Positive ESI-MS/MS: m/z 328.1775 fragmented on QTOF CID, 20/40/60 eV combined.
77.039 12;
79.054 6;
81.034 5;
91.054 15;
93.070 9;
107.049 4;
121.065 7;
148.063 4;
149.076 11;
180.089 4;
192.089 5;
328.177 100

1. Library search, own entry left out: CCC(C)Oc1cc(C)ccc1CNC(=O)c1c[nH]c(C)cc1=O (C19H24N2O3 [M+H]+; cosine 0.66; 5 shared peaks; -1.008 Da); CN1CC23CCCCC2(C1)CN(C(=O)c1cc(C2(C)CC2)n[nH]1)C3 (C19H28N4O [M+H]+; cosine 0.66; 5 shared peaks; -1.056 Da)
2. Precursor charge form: [M+H]+
3. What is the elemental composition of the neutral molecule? C17H21N5O2
4. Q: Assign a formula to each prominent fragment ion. 121.065 C8H9O+; 93.070 C7H9+; 91.054 C7H7+; 79.054 C6H7+; 77.039 C6H5+
5. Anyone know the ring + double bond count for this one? 10
6. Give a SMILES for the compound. COCc1cc(N2CCC(C)CC2c2ccco2)n2ncnc2n1
